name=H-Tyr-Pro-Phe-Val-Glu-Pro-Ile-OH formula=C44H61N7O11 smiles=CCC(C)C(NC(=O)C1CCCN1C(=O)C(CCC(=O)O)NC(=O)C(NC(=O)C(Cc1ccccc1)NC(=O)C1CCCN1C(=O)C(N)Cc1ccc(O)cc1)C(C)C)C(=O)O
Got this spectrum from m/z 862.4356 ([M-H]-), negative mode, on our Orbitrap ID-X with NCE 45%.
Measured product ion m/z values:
strong (>30%): 128.035 130.087 [C6H12NO2-] 227.139 [C11H19N2O3-]
medium (5-30%): 170.093 181.098 [C9H13N2O2-] 183.150 [C10H19N2O-] 225.087 276.135 [C14H18N3O3-]
